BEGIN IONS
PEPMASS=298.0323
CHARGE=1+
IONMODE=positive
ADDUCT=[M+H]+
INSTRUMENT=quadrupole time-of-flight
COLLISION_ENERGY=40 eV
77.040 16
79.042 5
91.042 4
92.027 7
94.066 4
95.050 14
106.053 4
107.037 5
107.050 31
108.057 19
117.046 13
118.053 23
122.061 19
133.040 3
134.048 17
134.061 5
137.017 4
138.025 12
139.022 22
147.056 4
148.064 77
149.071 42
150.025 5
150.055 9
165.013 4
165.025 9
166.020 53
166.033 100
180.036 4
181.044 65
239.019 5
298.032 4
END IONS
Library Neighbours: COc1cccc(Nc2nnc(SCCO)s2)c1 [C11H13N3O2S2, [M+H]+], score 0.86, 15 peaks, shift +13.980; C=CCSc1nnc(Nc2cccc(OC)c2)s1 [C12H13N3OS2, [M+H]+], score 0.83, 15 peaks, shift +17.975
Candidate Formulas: C11H11N3O3S2 (+2.8 ppm), C8H10ClF2N5OS (-4.2 ppm), C8H16Cl2F2NO2P (-4.6 ppm), C5H14Cl2FN5O2S (+7.1 ppm); 59 CHNOPSFCl formulas within 10 ppm
Formula: C11H11N3O3S2
Fragments: 122.061 C7H8NO+; 107.050 C7H7O+; 107.037 C6H5NO+; 95.050 C6H7O+; 94.066 C6H8N+; 91.042 C6H5N+; 79.042 C5H5N+; 77.040 C6H5+
Diagnostic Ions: 77.040 = phenyl
Smiles: COc1cccc(Nc2nnc(SCC(=O)O)s2)c1
